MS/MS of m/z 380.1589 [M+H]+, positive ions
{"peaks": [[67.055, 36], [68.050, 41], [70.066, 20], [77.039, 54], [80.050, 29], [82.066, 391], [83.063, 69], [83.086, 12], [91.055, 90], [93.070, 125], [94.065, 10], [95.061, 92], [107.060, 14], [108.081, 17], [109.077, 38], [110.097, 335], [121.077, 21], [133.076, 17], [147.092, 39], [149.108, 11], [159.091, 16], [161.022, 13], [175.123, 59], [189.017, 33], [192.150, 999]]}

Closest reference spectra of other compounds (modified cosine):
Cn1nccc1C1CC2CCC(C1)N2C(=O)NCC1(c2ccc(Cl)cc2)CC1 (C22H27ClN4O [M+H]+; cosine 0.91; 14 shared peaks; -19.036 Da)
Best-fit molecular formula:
C19H20F3N3O2
Major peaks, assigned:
192.150 C11H18N3+, 110.097 C7H12N+, 95.061 C5H7N2+, 93.070 C7H9+, 82.066 C5H8N+
Diagnostic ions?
70.066 = pyrrolinium (proline/pyrrolidine immonium)
Index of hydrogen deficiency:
10
Structural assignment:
Cn1nccc1C1CC2CCC(C1)N2C(=O)c1ccc(C(F)(F)F)cc1O
Known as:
2-[3-(1-methyl-1H-pyrazol-5-yl)-8-azabicyclo[3.2.1]octane-8-carbonyl]-5-(trifluoromethyl)phenol
Which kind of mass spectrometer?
Bruker timsTOF Pro 2
Energy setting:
60 eV
Collision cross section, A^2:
189.4
